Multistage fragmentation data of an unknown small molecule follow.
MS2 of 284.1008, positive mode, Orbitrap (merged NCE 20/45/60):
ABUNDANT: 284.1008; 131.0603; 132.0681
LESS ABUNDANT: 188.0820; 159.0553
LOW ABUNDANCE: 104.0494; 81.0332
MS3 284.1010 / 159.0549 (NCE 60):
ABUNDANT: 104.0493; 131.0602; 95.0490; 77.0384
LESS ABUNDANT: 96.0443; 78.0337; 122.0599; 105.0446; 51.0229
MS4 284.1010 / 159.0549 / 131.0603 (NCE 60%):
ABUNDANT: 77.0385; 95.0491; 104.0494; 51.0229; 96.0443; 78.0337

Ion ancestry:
C13H13F3N3O+, minus C4H6F3N gives C9H7N2O+, minus CO gives C8H7N2+
Fragmented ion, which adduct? [M+H]+
Determine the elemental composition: C13H12F3N3O
Output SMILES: C(F)(F)(F)C1CN(C(=O)Cc2c[nH]c3ncccc23)C1
